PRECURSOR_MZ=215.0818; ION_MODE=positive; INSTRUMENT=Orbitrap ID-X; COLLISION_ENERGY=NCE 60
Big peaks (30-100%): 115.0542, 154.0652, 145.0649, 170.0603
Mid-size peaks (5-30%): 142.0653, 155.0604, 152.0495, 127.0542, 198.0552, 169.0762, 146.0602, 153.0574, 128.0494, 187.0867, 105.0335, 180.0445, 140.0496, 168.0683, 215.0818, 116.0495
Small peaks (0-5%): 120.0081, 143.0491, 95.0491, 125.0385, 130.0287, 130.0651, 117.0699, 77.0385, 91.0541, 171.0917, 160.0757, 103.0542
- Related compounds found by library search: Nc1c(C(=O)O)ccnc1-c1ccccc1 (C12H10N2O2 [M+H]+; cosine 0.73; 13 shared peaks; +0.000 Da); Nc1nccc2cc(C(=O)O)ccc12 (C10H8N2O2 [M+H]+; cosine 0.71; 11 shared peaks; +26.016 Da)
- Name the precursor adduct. [M+H]+
- Formulas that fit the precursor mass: C12H10N2O2 (+1.4 ppm), C9H11FN2O3 (-4.0 ppm), C9H14ClF3 (+4.3 ppm); 5 CHNOPSFCl formulas within 5 ppm
- Predicted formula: C12H10N2O2
- Determine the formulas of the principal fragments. 170.0603 C11H8NO+, 154.0652 C11H8N+, 152.0495 C11H6N+
- Structure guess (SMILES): Nc1ncc(C(=O)O)cc1-c1ccccc1
